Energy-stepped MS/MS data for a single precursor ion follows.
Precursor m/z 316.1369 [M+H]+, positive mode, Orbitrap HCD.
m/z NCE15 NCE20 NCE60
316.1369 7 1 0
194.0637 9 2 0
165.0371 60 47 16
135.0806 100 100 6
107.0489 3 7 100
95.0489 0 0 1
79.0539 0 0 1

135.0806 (C9H11O+) rules the low-energy spectrum, and 107.0489 (C7H7O+) rules the high-energy one.
Molecular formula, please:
C18H21NO2S
Structure, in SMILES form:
CCOc1ccc(CNC(=O)c2cc3c(s2)CCCC3)cc1
